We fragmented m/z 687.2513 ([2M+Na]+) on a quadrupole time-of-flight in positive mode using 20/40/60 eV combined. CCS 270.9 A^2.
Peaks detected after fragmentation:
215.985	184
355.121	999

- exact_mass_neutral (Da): 332.1307
- Formula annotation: C16H20N4O2S
